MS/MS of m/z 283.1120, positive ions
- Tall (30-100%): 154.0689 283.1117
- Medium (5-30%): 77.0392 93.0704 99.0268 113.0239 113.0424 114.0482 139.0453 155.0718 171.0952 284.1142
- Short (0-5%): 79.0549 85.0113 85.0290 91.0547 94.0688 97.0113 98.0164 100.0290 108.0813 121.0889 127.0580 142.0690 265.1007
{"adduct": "[M+H]+", "formula": "C13H18N2O3S", "groups": "carboxylic acid, amide, thiazole", "smiles": "CC(C)(C)c1csc(CNC(=O)C2CC2C(=O)O)n1", "instrument": "Bruker timsTOF Pro 2", "collision_energy": "20/40/60 eV combined"}
